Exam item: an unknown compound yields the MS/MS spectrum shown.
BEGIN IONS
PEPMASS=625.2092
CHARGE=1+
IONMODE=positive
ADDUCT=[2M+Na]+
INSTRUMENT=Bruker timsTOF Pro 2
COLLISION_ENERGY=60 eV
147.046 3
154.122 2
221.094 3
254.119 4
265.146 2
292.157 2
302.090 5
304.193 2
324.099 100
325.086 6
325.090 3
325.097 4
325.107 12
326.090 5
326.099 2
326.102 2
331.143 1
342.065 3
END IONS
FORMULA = C12H19N3O4S
SMILES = n1c(C)noc1C1CC(O)CN1S(=O)(=O)CC1CCC1
